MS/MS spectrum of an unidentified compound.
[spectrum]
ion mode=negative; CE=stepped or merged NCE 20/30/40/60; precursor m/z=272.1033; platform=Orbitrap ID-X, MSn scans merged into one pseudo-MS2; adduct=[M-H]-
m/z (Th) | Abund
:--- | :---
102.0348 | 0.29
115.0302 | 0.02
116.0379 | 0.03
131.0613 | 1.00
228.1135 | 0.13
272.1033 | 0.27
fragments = 228.1135 C13H14N3O-; 131.0613 C8H7N2-; 102.0348 C7H4N-
formula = C14H15N3O3
rdbe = 9
groups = carboxylic acid; amide; benzene ring; pyrrolidine; pyrazole
smiles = n1(C)nc(C(=O)N2CCC(C(=O)O)C2)c2ccccc21
